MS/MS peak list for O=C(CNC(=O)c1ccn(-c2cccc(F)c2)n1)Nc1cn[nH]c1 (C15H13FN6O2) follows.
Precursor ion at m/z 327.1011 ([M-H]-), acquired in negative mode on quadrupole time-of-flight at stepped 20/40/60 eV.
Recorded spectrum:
327.1015: 78 <C15H12FN6O2->, 244.0533: 3 <C12H7FN3O2->, 165.0423: 44 <C6H5N4O2->, 161.0520: 100 <C9H6FN2->, 134.0408: 5, 110.0416: 62, 108.0196: 3 <C4H2N3O->, 90.0365: 2
